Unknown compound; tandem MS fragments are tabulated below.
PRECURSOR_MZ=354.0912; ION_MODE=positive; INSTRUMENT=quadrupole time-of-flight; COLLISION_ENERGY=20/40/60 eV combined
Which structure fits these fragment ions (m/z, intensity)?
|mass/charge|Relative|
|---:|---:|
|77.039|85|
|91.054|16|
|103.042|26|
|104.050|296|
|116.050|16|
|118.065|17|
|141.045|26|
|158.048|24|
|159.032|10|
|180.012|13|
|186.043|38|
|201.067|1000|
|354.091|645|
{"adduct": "[M+H-NH3]+", "formula": "C18H18N4O3S", "smiles": "c1ccccc1-n1cc(OC)c(C(=O)Nc2sc(C)c(C)c2C(N)=O)n1"}
